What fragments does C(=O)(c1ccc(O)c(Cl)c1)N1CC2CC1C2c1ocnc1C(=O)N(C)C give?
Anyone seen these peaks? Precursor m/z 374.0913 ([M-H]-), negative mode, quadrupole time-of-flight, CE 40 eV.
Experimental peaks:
strong (>30%): 125.987 126.995 [C6H4ClO-] 140.003 153.982 194.001 [C9H5ClNO2-]
medium (5-30%): 167.998 175.051 [C9H7N2O2-] 220.016 [C11H7ClNO2-]
